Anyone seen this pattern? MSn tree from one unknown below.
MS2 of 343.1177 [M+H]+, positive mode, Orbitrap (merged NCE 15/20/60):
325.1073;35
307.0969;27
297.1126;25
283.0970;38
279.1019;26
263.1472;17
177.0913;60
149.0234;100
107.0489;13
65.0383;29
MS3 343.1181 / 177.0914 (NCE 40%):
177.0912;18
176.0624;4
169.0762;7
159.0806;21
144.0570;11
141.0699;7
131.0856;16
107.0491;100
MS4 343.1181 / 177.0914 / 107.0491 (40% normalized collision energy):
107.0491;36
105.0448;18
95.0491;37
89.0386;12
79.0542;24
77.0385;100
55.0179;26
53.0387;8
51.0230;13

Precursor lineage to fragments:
C19H19O6+, minus C8H6O4 gives C11H13O2+, minus C4H6O gives C7H7O+
Candidate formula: C19H18O6. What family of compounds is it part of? Tetralins. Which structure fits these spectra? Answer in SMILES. CC1CC(=O)C2=C(C1)C1OC1C1(O)C2C(=O)c2cccc(O)c2C1O.
